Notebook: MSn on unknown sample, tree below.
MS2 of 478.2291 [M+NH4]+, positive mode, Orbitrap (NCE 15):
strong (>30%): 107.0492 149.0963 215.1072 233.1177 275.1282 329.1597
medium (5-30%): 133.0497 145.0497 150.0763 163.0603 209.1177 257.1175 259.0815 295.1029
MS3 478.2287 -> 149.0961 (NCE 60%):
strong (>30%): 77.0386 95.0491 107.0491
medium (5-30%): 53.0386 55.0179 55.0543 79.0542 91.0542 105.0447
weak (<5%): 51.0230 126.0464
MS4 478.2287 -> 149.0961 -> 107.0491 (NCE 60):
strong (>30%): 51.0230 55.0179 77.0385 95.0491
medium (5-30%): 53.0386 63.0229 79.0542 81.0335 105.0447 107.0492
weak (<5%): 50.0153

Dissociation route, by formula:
C21H36NO11+ -(C11H23NO10)-> C10H13O+ -(C3H6)-> C7H7O+
What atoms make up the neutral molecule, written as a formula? C21H32O11
Molecule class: Fatty acyl glycosides
Best-matching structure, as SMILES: CC(CCc1ccc(O)cc1)OC1OC(COC2OC(CO)C(O)C2O)C(O)C(O)C1O
Which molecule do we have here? 6''-Arabinosylrhododendrin
